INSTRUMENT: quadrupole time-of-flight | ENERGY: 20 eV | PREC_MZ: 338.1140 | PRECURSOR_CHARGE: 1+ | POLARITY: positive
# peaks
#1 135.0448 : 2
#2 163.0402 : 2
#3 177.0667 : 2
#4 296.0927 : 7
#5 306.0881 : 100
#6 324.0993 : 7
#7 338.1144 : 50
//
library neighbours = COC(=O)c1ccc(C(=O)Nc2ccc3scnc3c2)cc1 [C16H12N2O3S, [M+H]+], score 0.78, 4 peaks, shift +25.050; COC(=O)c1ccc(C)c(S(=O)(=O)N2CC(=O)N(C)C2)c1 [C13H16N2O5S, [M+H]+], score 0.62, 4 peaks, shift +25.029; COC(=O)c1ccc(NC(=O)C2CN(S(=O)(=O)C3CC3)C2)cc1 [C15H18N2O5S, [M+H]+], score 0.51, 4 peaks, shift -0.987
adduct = [M+H]+
neutral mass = 337.1063
formula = C18H15N3O4
fragments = 324.0993 C17H14N3O4+; 306.0881 C17H12N3O3+
smiles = O=C(Nc1ccc(-c2nnco2)cc1C)c1ccc(C(=O)OC)cc1
